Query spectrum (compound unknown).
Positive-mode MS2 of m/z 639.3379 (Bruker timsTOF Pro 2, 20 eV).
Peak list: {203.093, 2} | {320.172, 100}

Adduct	[2M+H]+
Precursor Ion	C30H43N10O6+
Formula	C15H21N5O3
Smiles	CCCN(CC(=O)O)C(=O)c1cn(C)nc1-c1cnn(CC)c1
Name	2-(1-{1'-ethyl-1-methyl-1H,1'H-[3,4'-bipyrazol]-4-yl}-N-propylformamido)acetic acid
